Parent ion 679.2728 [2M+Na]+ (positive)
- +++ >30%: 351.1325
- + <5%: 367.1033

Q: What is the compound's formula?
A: C18H20N2O4
Q: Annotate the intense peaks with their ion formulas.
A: 351.1325 C18H20N2NaO4+
Q: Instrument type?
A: Bruker timsTOF Pro 2
Q: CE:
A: 20 eV
Q: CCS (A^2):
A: 246.1
